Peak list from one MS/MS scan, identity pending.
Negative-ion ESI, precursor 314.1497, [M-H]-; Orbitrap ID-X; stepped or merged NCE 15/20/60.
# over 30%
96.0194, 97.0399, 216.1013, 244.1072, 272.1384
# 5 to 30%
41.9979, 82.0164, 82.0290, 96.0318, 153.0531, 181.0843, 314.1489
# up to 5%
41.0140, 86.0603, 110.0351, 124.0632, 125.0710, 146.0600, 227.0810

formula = C17H21N3O3
smiles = Cc1cc(NC(=O)C(Cc2ccccc2)NC(=O)C(C)C)no1
